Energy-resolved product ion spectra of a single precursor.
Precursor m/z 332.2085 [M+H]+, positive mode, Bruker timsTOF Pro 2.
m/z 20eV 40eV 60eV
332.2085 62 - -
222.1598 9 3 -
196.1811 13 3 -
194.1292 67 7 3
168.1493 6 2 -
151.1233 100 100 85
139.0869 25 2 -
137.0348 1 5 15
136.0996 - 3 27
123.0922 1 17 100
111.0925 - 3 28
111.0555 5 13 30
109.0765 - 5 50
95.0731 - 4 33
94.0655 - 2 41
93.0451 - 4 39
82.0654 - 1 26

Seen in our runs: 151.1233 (C9H15N2+) tops the low-energy scan, 123.0922 (C7H11N2+) tops the high-energy scan.
FRAGMENTS: 194.1292 C10H16N3O+, 151.1233 C9H15N2+, 139.0869 C7H11N2O+, 137.0348 C6H5N2O2+, 136.0996 C8H12N2+, 123.0922 C7H11N2+, 111.0925 C6H11N2+, 111.0555 C5H7N2O+
FORMULA: C17H25N5O2
SMILES: CCOc1ncccc1NC(=O)NC(C)Cc1c(C)nn(C)c1C
